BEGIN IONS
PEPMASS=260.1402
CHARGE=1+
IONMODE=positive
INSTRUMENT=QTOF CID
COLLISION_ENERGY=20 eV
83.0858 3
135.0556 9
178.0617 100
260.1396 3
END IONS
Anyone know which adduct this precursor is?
[M+H]+
So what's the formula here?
C14H17N3O2
SMILES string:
N#Cc1cn(C2CC2)c(=O)n(CC2CCCC2)c1=O
Record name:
3-(cyclopentylmethyl)-1-cyclopropyl-2,4-dioxo-1,2,3,4-tetrahydropyrimidine-5-carbonitrile
